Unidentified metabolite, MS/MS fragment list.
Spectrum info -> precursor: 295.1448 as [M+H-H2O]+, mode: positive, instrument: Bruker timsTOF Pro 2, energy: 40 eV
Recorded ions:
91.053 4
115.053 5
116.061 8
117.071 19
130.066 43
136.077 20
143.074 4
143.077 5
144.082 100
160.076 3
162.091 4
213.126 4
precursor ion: C18H19N2O2+
diagnostic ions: 91.053 = benzyl/tropylium
formula: C18H20N2O3
groups: amide, alcohol, methoxy, aniline nitrogen, benzene ring
smiles: COc1cccc(NC(=O)CN2CC(O)Cc3ccccc32)c1
